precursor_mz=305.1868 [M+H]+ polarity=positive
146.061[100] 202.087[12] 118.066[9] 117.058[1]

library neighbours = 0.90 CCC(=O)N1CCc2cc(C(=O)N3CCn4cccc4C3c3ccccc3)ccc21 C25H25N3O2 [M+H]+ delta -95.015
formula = C17H24N2O3
precursor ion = C17H25N2O3+
smiles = CCC(=O)N1CCc2cc(C(=O)NC(CC)COC)ccc21
instrument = Bruker timsTOF Pro 2
collision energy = 40 eV
ccs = 177.8
